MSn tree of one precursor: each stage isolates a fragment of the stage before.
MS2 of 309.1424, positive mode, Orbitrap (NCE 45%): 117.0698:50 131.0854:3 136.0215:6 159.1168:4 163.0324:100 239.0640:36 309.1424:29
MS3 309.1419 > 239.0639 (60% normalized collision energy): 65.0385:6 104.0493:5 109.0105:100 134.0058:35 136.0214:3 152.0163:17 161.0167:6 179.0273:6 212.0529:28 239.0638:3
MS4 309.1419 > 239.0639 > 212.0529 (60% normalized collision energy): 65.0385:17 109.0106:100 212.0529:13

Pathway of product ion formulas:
C19H21N2S+ -(C5H10)-> C14H11N2S+ -(CHN)-> C13H10NS+
ADDUCT: [M+H]+
FORMULA: C19H20N2S
SMILES: c12ccccc1SC1=NC(c3ccccc3)C(C(C)C)CN12
